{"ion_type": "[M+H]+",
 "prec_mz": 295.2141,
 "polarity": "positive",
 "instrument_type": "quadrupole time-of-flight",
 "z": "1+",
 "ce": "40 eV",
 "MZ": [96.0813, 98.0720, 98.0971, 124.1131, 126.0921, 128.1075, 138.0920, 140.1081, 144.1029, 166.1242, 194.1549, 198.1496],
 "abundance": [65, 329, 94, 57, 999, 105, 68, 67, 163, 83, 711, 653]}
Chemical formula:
C15H26N4O2
Which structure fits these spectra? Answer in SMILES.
Cn1cnnc1CC1(O)CCCN(CCOC2CCC2)C1
